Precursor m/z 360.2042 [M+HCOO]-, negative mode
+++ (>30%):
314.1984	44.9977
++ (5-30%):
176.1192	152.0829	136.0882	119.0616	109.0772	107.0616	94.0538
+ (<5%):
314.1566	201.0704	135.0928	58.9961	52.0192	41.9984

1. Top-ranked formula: C17H25N5O
2. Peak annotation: 314.1984 C17H24N5O-, 152.0829 C7H10N3O-, 109.0772 C6H9N2-
3. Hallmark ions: 41.9984 = cyanate
4. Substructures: amide; pyrazole
5. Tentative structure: Cc1n[nH]c(C)c1CC(=O)NC1CCCc2cnn(C(C)C)c21
6. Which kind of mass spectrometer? Orbitrap ID-X, MSn scans merged into one pseudo-MS2
7. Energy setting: stepped or merged NCE 15/20/40/60
